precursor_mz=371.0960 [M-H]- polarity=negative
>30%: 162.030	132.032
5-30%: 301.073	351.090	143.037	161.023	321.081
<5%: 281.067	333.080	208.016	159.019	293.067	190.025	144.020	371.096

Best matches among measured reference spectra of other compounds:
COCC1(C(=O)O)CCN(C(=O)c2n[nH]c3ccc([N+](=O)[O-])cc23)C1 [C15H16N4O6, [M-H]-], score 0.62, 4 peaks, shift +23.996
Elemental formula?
C15H15F3N4O4
Q: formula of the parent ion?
C15H14F3N4O4-
Fragment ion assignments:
351.090 C15H13F2N4O4-; 333.080 C15H11F2N4O3-; 321.081 C14H11F2N4O3-; 301.073 C14H10FN4O3-; 162.030 C7H4N3O2-; 159.019 C8H3N2O2-; 144.020 C7H2N3O-; 132.032 C7H4N2O-
What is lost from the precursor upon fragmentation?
FH (hydrogen fluoride) to 351.090
Candidate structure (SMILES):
O=C(c1n[nH]c2ccc([N+](=O)[O-])cc12)N1CCC(C(F)(F)F)C(CO)C1
Instrument:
Orbitrap ID-X
Energy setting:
60% (normalized)
